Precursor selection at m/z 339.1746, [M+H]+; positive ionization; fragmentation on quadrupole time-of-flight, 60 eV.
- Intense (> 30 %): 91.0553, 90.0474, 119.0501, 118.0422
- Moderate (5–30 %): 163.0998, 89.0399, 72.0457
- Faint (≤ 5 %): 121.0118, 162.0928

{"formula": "C17H26N2O3S", "smiles": "CCC(CC)NC(=O)CS(=O)Cc1cccc(C(=O)N(C)C)c1"}
